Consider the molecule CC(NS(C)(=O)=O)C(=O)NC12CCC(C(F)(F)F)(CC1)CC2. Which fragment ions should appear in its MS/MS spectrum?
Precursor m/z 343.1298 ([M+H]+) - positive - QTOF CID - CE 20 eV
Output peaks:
strong (>30%): 177.089 343.130
medium (5-30%): 122.028 135.042 194.116
weak (<5%): 157.084
Collision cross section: 175.2
